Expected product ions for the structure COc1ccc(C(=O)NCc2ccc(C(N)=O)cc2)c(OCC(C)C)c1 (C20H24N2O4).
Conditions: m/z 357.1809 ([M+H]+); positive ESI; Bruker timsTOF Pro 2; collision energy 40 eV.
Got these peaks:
Intense [over 30%] | 151.040 [C8H7O3+],134.061 [C8H8NO+],106.066 [C7H8N+]
Moderate [5 to 30%] | 284.092 [C16H14NO4+]
Faint [up to 5%] | 137.060 [C8H9O2+],150.057 [C8H8NO2+],95.050 [C6H7O+],91.055 [C7H7+]
